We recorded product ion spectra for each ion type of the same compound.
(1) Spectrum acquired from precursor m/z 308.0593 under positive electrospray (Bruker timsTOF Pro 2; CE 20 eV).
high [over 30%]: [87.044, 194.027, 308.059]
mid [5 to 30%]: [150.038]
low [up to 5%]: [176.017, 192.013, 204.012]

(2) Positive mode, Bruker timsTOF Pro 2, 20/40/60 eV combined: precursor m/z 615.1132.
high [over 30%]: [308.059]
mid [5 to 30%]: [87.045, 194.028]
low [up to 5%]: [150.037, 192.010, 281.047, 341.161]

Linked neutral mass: 307.0520 from 308.0593 as [M+H]+, 307.0530 from 615.1132 as [2M+H]+
Formula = C14H13NO5S
Fragments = from the [2M+H]+ precursor, 308.059 C14H14NO5S+; 194.028 C9H8NO2S+; 87.045 C4H7O2+
Smiles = C1(C(=O)Nc2ccc3sc(C(=O)O)cc3c2)COCCO1
